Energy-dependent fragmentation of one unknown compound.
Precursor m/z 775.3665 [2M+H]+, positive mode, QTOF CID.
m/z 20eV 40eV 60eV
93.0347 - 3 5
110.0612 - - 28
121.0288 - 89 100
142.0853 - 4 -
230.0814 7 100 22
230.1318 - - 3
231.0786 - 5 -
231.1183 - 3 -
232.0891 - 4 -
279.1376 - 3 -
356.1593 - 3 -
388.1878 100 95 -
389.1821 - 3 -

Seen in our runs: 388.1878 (C20H26N3O5+) tops the low-energy scan, 121.0288 (C7H5O2+) tops the high-energy scan.
Q: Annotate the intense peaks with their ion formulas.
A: 388.1878 C20H26N3O5+; 230.0814 C13H12NO3+; 121.0288 C7H5O2+; 110.0612 C6H8NO+
Q: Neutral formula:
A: C20H25N3O5
Q: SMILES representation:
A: COC(=O)N1CCC(NC(=O)c2ccc(OCc3c(C)noc3C)cc2)CC1
